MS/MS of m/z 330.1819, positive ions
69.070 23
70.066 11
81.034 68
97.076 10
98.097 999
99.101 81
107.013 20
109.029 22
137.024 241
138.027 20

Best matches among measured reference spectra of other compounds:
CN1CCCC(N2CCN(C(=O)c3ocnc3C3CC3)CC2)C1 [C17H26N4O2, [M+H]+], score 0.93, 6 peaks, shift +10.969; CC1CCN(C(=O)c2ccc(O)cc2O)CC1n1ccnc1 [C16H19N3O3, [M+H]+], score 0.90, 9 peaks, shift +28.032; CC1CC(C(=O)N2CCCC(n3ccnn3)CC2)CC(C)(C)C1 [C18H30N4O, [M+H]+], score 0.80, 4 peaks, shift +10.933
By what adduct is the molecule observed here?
[M+H]+
Exact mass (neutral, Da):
329.1739
Formula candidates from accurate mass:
C18H23N3O3 (+2.1 ppm), C15H30ClF2NS (-2.8 ppm), C13H21F2N7O (-8.9 ppm); 35 CHNOPSFCl formulas within 10 ppm
Formula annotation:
C18H23N3O3
Elemental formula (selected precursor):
C18H24N3O3+
Determine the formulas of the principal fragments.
137.024 C7H5O3+; 98.097 C6H12N+; 81.034 C5H5O+
2D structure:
Cc1cc(C)n(CC2CCN(C(=O)c3c(O)cccc3O)CC2)n1
Which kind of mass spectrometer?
Bruker timsTOF Pro 2
Which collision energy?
60 eV
CCS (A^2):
173.1
